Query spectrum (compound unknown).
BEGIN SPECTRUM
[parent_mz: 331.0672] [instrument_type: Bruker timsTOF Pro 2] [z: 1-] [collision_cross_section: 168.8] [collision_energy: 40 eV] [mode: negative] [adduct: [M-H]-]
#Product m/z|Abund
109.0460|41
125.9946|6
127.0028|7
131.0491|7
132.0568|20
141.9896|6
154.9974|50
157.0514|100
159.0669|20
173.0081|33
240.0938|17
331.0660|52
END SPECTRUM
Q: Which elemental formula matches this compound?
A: C15H13FN4O2S
Q: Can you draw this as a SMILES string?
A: Cc1cc(F)ccc1S(=O)(=O)Nc1cccnc1-n1cccn1
